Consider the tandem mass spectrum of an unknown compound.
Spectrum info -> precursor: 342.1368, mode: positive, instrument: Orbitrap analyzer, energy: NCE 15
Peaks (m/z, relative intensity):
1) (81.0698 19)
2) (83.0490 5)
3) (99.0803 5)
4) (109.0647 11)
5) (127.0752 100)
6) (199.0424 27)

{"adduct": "[M+H]+", "fragments": "199.0424 C9H11O3S+, 127.0752 C7H11O2+, 109.0647 C7H9O+, 99.0803 C6H11O+, 83.0490 C5H7O+, 81.0698 C6H9+", "formula": "C16H23NO5S", "rdbe": "6", "smiles": "COc1ccc(S(=O)(=O)NC(=O)C2CCCOCC2)c(C)c1C"}
